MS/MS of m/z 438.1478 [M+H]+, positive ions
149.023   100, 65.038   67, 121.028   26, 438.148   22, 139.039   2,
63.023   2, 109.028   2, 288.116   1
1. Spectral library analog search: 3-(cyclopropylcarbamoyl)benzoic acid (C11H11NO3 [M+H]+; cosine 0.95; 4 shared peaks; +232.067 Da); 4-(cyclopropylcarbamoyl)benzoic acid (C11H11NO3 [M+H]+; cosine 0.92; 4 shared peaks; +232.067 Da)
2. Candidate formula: C23H23N3O4S
3. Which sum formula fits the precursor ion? C23H24N3O4S+
4. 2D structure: c12ccc(C(=O)N3CCC(c4nnc(Cc5ccc(OC)cc5)s4)CC3)cc1OCO2
5. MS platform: Orbitrap ID-X, MSn scans merged into one pseudo-MS2
6. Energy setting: NCE 20/30/40/60 merged
